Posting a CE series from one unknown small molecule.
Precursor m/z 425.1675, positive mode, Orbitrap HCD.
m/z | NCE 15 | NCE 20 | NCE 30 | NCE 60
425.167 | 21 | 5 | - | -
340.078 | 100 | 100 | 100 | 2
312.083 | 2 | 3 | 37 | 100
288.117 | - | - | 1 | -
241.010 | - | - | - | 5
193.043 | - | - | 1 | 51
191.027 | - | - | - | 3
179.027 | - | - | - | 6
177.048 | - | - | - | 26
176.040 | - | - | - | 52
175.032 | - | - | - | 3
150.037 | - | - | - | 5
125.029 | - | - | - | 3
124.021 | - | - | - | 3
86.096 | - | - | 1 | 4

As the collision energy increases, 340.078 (C14H18N3O3S2+) gives way to 312.083 (C13H18N3O2S2+) as the dominant ion.
1. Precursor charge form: [M+H]+
2. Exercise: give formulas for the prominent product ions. 340.078 C14H18N3O3S2+, 312.083 C13H18N3O2S2+, 193.043 C9H9N2OS+, 177.048 C9H9N2S+, 176.040 C9H8N2S+
3. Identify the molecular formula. C19H28N4O3S2
4. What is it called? N-METHYL-5-(4-METHYL-1,3-THIAZOL-2-YL)-1-[2-OXO-2-(PIPERIDIN-1-YL)ETHYL]-N-PROPYL-1H-PYRROLE-3-SULFONAMIDE
5. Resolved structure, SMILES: CCCN(C)S(=O)(=O)c1cc(-c2nc(C)cs2)n(CC(=O)N2CCCCC2)c1
